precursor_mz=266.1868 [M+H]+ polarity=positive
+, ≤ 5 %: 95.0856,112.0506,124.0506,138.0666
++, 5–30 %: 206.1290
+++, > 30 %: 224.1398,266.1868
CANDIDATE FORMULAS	C14H23N3O2 (+1.9 ppm), C11H24FN3O3 (-2.4 ppm), C13H28ClNO2 (-5.0 ppm), C9H24ClN7 (+5.1 ppm); 7 CHNOPSFCl formulas within 10 ppm
FORMULA	C14H23N3O2
FRAGMENTS	224.1398 C11H18N3O2+, 206.1290 C11H16N3O+, 124.0506 C5H6N3O+
NEUTRAL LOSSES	C3H6 (propene) to 224.1398
SMILES	C(O)C1CCCN(c2nccnc2OC(C)C)CC1
INSTRUMENT	Bruker timsTOF Pro 2
COLLISION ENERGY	20 eV
CCS	161.4
